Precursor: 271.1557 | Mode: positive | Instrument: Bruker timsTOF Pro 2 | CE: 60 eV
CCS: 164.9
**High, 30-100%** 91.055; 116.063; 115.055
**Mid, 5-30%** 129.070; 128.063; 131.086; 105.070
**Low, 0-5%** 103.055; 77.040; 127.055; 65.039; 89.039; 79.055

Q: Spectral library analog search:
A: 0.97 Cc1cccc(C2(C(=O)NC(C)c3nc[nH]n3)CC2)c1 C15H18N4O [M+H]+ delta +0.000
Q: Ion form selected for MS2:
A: [M+H]+
Q: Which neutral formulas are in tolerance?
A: C15H18N4O (+1.3 ppm), C14H23ClN2O (-5.4 ppm), C10H18F4N4 (+6.2 ppm), C14H22O5 (+6.3 ppm); 16 CHNOPSFCl formulas within 10 ppm
Q: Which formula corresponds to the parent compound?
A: C15H18N4O
Q: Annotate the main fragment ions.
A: 116.063 C9H8+; 115.055 C9H7+; 91.055 C7H7+
Q: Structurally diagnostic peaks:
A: 77.040 = phenyl
Q: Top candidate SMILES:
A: Cc1cccc(C2(C(=O)N(C)Cc3nnc[nH]3)CC2)c1
